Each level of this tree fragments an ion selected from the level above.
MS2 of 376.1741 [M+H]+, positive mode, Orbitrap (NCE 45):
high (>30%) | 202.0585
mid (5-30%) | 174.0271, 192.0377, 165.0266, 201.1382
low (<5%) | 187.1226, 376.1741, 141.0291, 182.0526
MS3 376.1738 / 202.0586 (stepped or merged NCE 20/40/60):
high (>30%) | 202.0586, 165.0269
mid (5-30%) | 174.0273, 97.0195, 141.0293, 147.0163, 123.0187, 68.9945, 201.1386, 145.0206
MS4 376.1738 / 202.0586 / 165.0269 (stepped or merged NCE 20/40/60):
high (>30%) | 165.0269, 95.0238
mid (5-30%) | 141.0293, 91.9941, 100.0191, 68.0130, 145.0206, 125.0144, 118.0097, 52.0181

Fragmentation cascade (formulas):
C19H21F3N5+, minus C11H14N2 gives C8H7F3N3+, minus FH4N gives C8H3F2N2+
Molecular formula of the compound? C19H20F3N5
Structure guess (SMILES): CC(C)(C)c1nc2ccccc2n1C1CN(c2nccc(C(F)(F)F)n2)C1
